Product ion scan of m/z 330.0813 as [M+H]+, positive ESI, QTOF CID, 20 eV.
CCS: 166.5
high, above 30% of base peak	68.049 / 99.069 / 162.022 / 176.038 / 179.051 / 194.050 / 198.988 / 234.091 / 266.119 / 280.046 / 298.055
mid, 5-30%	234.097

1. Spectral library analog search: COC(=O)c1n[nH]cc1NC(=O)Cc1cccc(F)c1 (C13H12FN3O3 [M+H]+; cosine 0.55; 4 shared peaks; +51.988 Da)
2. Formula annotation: C14H16FNO5S
3. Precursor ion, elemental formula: C14H17FNO5S+
4. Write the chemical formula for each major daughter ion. 298.055 C13H13FNO4S+; 194.050 C6H12NO4S+; 162.022 C5H8NO3S+
5. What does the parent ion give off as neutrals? CH4O (methanol) to 298.055
6. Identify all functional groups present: alcohol; methoxy; sulfonamide; benzene ring; pyrrolidine; furan; aryl fluoride
7. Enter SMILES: COC1CC(CO)N(S(=O)(=O)c2cc3cc(F)ccc3o2)C1
